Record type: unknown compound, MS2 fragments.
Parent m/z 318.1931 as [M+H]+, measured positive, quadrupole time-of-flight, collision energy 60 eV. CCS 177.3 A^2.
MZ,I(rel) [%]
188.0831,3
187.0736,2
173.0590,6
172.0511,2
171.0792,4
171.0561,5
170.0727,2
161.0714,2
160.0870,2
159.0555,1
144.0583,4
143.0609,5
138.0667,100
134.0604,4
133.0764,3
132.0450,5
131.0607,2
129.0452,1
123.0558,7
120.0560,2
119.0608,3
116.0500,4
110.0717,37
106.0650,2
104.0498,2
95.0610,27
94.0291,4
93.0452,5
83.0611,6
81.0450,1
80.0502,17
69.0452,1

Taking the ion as [M+H]+, the neutral mass is 318.1931 - 1.0073 = 317.1858 Da.
Neutral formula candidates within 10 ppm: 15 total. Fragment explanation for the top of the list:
C13H24FN5O3 -1.6 ppm, 70%
C16H23N5O2 +2.0 ppm, 84%
C14H28N3O3P -3.2 ppm, 74%
C11H24ClN9 +4.7 ppm, 35%
C13H27N5O2S -8.6 ppm, 69%
Fragment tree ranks C16H23N5O2 first (+2.0 ppm, RDBE 8).
Given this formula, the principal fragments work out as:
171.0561 C10H7N2O+, loss of C6H17N3O
143.0609 C9H7N2+, loss of C7H17N3O2
138.0667 C6H8N3O+, loss of C10H16N2O
123.0558 C6H7N2O+, loss of C10H17N3O
110.0717 C5H8N3+, loss of C11H16N2O2
95.0610 C5H7N2+, loss of C11H17N3O2
93.0452 C5H5N2+, loss of C11H19N3O2
83.0611 C4H7N2+, loss of C12H17N3O2
80.0502 C5H6N+, loss of C11H18N4O2
ID: COC1CCN(Cc2cn(C)nc2C(=O)NCc2ccc[nH]2)C1  FORMULA: C16H23N5O2
Because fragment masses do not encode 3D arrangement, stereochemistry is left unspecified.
